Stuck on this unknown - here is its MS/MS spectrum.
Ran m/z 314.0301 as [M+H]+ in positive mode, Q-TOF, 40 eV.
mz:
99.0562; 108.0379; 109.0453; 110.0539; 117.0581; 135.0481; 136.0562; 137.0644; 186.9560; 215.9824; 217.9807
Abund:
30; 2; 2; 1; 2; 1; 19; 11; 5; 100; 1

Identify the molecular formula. C12H13BrFN3O
Which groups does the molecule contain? aniline nitrogen; benzene ring; aryl fluoride; aryl bromide
Resolved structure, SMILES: c1(F)cc(C)c(NCc2nnc(CC)o2)cc1Br
